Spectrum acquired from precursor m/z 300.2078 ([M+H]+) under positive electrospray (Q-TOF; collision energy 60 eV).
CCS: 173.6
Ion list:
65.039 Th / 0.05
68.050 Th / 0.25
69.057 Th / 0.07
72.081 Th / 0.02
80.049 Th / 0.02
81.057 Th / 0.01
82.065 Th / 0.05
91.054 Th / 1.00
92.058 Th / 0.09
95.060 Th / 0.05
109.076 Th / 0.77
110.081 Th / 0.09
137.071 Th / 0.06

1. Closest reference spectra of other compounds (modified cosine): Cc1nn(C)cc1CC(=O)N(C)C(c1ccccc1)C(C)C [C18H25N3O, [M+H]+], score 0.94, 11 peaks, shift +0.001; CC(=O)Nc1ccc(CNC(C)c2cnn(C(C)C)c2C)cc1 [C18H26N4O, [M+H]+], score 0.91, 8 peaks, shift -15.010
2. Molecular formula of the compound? C18H25N3O
3. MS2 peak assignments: 137.071 C7H9N2O+; 109.076 C6H9N2+; 95.060 C5H7N2+; 91.054 C7H7+; 82.065 C5H8N+; 68.050 C4H6N+; 65.039 C5H5+
4. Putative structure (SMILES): CCC(Cc1ccccc1)N(C)C(=O)Cc1cn(C)nc1C
5. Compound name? 2-(1,3-dimethyl-1H-pyrazol-4-yl)-N-methyl-N-(1-phenylbutan-2-yl)acetamide
